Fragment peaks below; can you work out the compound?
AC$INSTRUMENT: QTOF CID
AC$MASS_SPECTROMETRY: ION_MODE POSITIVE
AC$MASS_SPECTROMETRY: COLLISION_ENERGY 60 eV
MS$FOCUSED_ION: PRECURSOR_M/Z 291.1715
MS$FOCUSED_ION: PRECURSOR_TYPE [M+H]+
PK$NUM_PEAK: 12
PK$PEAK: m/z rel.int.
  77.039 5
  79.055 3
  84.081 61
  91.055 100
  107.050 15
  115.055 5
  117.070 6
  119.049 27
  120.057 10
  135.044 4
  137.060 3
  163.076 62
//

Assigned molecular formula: C16H22N2O3. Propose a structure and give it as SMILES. O1CCOc2cc(CCNC(=O)C3CCCNC3)ccc21.
